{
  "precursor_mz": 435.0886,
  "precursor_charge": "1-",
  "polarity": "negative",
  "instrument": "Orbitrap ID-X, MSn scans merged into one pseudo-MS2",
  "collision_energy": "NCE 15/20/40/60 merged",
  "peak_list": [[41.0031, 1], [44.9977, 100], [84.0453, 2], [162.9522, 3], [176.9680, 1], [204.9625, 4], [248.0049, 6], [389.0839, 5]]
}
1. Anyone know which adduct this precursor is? [M+HCOO]-
2. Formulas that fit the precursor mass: C17H21Cl2FN2O3 (-2.4 ppm), C14H24ClFO7S (-2.9 ppm), C16H12F6N4O (-2.9 ppm), C18H24ClFO2S2 (+3.5 ppm), C9H21ClFN8O2PS (-3.7 ppm); 89 CHNOPSFCl formulas within 5 ppm
3. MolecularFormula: C17H21Cl2FN2O3
4. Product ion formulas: 389.0839 C17H20Cl2FN2O3-; 248.0049 C10H9Cl2FNO-; 204.9625 C8H4Cl2FO-; 162.9522 C6H2Cl2F-
5. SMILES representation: O=C(NC1CCC(O)CC1)N1CCOC(c2cc(F)c(Cl)cc2Cl)C1
